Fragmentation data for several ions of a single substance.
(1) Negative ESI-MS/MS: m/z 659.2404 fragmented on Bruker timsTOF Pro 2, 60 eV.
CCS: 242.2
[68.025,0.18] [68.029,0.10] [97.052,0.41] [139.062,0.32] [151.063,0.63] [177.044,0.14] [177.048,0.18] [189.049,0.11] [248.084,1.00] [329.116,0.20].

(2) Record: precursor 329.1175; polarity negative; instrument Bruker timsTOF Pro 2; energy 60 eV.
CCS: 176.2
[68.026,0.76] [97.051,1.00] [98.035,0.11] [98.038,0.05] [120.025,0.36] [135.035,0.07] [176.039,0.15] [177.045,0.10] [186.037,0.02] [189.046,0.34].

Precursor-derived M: 330.1238 from 659.2404 as [2M-H]-, 330.1248 from 329.1175 as [M-H]-.
1. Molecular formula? C15H15FN6O2
2. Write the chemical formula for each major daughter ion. from the [2M-H]- precursor, 248.084 C12H11FN3O2-; 151.063 C6H7N4O-; 139.062 C5H7N4O-; 97.052 C3H5N4-; 68.025 C2H2N3-
3. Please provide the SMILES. O=C(CCCc1nc(-c2ccc(F)cc2)no1)NCc1c[nH]nn1
